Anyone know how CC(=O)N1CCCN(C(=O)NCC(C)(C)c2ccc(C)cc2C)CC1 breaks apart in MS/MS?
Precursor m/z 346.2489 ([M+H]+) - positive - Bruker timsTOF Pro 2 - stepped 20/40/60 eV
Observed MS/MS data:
| m/z | rel. int. | ion |
|---|---|---|
| 143.119 | 100 | C7H15N2O+ |
| 100.076 | 34 | C5H10NO+ |
| 127.087 | 29 | C6H11N2O+ |
| 101.108 | 27 | C5H13N2+ |
| 346.250 | 21 | C20H32N3O2+ |
| 119.086 | 15 |  |
| 240.172 | 8 | C12H22N3O2+ |
| 169.098 | 7 | C8H13N2O2+ |
| 84.081 | 7 | C5H10N+ |
| 186.124 | 6 | C8H16N3O2+ |
| 126.092 | 4 | C7H12NO+ |
| 161.133 | 3 | C12H17+ |
